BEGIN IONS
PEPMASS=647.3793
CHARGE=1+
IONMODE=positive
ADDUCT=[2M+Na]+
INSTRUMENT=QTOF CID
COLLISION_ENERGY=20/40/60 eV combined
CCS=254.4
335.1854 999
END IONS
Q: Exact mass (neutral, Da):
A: 312.1950
Q: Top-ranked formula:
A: C18H24N4O
Q: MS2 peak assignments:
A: 335.1854 C18H24N4NaO+
